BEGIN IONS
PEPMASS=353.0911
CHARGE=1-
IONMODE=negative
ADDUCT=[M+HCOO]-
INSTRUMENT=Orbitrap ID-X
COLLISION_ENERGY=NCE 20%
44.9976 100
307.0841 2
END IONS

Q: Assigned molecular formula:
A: C15H17ClN2O3
Q: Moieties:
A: amide, methoxy, benzene ring, aryl chloride
Q: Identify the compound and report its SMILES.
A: COCCCNC(=O)Cc1cc(-c2ccc(Cl)cc2)on1
Q: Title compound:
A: 2-(5-(4-chlorophenyl)isoxazol-3-yl)-N-(3-methoxypropyl)acetamide
